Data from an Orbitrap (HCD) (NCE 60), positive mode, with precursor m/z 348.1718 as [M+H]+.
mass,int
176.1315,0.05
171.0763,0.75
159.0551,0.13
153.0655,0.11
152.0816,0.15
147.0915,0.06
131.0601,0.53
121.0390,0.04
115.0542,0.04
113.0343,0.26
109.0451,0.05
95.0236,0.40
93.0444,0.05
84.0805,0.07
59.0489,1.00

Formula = C18H22FN3O3
Diagnostic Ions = 109.0451 = fluorobenzyl
Smiles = COCCn1ccc(C(=O)N2CCOC(c3cccc(F)c3)C2C)n1
